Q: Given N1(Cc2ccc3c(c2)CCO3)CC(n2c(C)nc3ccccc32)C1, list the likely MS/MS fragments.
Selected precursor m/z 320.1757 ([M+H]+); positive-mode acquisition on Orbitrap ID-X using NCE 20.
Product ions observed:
ms2 <- data.frame(peak_mz = c(101.1068, 133.0645, 151.0749, 188.1067, 320.1758),
  height = c(2, 100, 6, 12, 14))
